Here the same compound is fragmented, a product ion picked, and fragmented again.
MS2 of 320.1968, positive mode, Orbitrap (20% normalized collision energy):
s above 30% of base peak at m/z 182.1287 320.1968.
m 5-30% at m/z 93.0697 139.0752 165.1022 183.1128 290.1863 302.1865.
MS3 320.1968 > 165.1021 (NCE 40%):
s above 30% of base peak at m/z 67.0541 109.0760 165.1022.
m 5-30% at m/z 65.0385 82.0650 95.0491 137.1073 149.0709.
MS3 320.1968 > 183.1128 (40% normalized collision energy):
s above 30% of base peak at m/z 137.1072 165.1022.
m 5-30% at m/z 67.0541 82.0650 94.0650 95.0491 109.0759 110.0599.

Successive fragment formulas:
C17H26N3O3+ -(C8H13NO2)-> C9H13N2O+
1. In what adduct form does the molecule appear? [M+H]+
2. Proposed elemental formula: C17H25N3O3
3. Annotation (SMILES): CCc1n[nH]c(=O)c(CNC(=O)C2CC23CCOCC3)c1CC
